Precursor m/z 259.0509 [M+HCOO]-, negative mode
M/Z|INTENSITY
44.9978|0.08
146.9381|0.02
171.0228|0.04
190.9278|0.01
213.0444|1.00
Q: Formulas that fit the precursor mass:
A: C5H4F2N8 (0.0 ppm), C7H16ClO3P (+0.6 ppm), C7H7F5N2 (-1.1 ppm), C7H10N4O2S (+1.2 ppm), C5H12FN2O4P (+3.9 ppm); 8 CHNOPSFCl formulas within 5 ppm
Q: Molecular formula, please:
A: C7H10N4O2S
Q: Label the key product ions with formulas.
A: 213.0444 C7H9N4O2S-
Q: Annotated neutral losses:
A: CH2O2 (formic acid from the adduct) to 213.0444
Q: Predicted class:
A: Benzenoids > Benzene and substituted derivatives > Benzenesulfonamides
Q: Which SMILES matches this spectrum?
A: NC(N)=NS(=O)(=O)c1ccc(N)cc1
Q: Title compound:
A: sulfaguanidine
Q: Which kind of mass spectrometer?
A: Orbitrap ID-X
Q: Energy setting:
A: NCE 15
